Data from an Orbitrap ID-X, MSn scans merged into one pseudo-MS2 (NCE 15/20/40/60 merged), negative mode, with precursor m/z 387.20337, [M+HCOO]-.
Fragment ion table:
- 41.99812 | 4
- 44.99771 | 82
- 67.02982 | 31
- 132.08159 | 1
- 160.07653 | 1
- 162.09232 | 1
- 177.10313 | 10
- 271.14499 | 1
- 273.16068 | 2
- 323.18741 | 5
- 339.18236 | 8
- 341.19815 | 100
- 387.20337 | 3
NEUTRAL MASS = 342.2056
FORMULA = C19H26N4O2
FRAGMENTS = 341.19815 C19H25N4O2-; 323.18741 C19H23N4O-; 177.10313 C10H13N2O-; 67.02982 C3H3N2-; 41.99812 CNO-
NEUTRAL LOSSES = CH2O2 (formic acid from the adduct) to 341.19815
DIAGNOSTIC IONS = 41.99812 = cyanate
SMILES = Cc1cc(CCC(=O)NC2CC(Cn3cccn3)CC2O)cc(C)n1
NAME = rac-3-(2,6-dimethylpyridin-4-yl)-N-[(1R,2R)-2-hydroxy-4-[(1H-pyrazol-1-yl)methyl]cyclopentyl]propanamide
